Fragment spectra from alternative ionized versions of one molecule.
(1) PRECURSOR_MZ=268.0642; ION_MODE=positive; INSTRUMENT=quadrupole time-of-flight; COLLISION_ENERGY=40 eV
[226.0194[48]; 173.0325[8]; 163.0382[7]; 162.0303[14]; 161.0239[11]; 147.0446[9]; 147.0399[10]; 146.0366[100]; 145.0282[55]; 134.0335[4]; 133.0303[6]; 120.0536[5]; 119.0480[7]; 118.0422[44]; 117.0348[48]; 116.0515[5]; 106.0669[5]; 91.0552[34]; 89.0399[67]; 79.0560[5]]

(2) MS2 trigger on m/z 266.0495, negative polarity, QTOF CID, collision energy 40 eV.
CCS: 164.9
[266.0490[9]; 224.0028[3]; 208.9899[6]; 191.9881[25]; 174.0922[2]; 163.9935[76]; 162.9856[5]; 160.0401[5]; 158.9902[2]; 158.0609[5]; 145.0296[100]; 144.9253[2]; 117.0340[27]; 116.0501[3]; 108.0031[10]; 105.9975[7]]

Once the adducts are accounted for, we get 267.0569 from 268.0642 as [M+H]+, 267.0568 from 266.0495 as [M-H]-.
Q: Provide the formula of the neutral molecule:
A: C12H13NO4S
Q: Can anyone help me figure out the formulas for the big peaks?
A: from the [M-H]- precursor, 191.9881 C9H4O3S-, 163.9935 C8H4O2S-, 145.0296 C9H5O2-, 117.0340 C8H5O-, 105.9975 C2H4NO2S-
Q: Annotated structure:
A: c1cc2cc(S(=O)(=O)NC(C)C)ccc2oc1=O
